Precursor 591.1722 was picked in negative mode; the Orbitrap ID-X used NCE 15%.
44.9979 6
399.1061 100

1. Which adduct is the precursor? [M+HCOO]-
2. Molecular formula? C27H30O12
3. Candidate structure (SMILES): C1(O)C(O)C(C)OC(Oc2ccc3c(=O)c(-c4ccc(OC5OC(C)C(O)C(O)C5O)cc4)coc3c2)C1O
4. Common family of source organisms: Streptomycetaceae
